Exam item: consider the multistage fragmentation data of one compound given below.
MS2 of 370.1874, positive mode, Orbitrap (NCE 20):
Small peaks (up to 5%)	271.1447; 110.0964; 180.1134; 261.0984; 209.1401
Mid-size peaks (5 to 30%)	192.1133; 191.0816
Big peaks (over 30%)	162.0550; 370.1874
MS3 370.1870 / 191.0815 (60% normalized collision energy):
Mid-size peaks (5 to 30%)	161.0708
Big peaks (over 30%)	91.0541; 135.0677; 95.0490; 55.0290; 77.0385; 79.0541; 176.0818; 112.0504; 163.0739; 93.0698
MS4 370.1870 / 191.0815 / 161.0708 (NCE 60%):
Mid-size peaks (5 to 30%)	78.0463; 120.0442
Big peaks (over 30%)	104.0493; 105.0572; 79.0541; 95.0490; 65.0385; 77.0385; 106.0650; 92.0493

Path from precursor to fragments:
C19H24N5O3+, minus C9H13N3O gives C10H11N2O2+, minus CH2O gives C9H9N2O+
adduct	[M+H]+
formula	C19H23N5O3
smiles	Cn1c(C2C(C3CC3)CCN2C(=O)c2cnc3c(c2)CCOC3)n[nH]c1=O
